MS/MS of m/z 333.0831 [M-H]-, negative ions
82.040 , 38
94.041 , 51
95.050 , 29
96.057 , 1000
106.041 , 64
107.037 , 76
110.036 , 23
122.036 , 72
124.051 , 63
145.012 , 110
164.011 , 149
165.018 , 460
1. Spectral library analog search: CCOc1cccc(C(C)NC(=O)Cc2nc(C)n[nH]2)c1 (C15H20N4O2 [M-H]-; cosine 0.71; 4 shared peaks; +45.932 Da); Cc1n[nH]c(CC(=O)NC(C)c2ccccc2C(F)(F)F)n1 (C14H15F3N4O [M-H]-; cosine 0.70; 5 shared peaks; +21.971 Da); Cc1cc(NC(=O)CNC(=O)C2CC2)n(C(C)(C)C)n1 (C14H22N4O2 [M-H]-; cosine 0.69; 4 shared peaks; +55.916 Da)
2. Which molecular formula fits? C15H15FN4O2S
3. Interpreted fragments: 165.018 C9H6FS-, 164.011 C9H5FS-, 145.012 C9H5S-, 124.051 C5H6N3O-, 122.036 C5H4N3O-, 106.041 C5H4N3-, 96.057 C4H6N3-, 94.041 C4H4N3-
4. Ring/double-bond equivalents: 10
5. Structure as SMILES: Cc1nc(C(CO)NC(=O)c2sc3cccc(F)c3c2C)n[nH]1
6. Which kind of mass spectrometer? Bruker timsTOF Pro 2
7. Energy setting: 60 eV
8. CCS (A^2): 250.0
